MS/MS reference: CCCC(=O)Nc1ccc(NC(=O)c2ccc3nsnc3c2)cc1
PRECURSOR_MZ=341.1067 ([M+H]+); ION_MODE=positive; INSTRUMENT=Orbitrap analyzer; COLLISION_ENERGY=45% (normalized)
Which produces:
41.0385 (3) <C3H5+>
43.0542 (4) <C3H7+>
71.0490 (9) <C4H7O+>
107.0602 (29) <C6H7N2+>
108.0680 (5) <C6H8N2+>
110.0599 (4)
135.0552 (2) <C7H7N2O+>
137.0167 (15) <C6H5N2S+>
162.9959 (100) <C7H3N2OS+>
253.0542 (4) <C13H9N4S+>
271.0651 (61) <C13H11N4OS+>
323.0963 (7) <C17H15N4OS+>
341.1063 (3) <C17H17N4O2S+>
